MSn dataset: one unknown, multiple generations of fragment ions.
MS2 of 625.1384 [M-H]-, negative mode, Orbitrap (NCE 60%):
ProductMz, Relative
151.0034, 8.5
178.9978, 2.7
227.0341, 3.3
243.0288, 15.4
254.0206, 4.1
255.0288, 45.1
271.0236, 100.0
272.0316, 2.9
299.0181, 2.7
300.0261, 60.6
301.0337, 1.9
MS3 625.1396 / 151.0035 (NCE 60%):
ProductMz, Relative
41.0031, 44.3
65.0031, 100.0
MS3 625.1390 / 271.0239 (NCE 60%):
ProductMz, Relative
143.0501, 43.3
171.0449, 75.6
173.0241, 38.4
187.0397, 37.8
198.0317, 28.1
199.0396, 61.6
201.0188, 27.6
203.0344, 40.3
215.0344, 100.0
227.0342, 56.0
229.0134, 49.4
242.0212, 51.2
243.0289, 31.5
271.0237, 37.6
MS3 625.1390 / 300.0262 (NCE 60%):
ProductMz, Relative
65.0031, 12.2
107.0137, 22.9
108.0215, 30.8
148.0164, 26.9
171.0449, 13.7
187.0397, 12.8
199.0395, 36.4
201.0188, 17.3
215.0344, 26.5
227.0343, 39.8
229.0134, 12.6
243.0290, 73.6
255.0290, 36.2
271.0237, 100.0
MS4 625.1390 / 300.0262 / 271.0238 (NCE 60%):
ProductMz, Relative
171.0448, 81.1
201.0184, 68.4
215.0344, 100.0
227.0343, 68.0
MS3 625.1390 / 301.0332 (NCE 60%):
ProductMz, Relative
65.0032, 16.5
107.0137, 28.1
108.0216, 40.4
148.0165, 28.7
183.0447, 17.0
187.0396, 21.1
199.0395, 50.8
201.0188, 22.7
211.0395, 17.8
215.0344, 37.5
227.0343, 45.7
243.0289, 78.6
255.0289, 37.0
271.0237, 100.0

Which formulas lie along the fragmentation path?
C27H29O17-, minus C13H22O11 gives C14H7O6-
C27H29O17-, minus C12H21O10 gives C15H8O7-, minus CHO gives C14H7O6-
C27H29O17-, minus C12H20O10 gives C15H9O7-
{"formula": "C27H30O17", "class": "Flavonoid glycosides", "smiles": "O=c1c(OC2OC(CO)C(O)C(O)C2OC2OC(CO)C(O)C(O)C2O)c(-c2ccc(O)c(O)c2)oc2cc(O)cc(O)c12", "name": "Baimaside"}
